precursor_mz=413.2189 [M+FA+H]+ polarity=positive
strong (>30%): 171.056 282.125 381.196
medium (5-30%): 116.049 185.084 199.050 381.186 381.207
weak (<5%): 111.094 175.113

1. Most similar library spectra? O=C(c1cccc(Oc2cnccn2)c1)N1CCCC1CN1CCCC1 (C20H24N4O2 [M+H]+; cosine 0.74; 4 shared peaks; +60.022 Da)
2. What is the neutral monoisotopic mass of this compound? 366.2056
3. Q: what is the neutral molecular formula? C21H26N4O2
4. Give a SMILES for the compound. n1ccncc1Oc1cccc(C(=O)N2CCCC2CN2CCCCC2)c1
5. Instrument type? Bruker timsTOF Pro 2
6. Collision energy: stepped 20/40/60 eV
7. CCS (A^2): 204.8
